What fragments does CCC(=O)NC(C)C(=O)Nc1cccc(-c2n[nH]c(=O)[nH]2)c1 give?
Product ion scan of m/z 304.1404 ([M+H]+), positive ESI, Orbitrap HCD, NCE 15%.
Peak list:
44.0495 | 24
100.0756 | 27
128.0705 | 53
177.0771 | 100
248.1143 | 11
304.1394 | 4
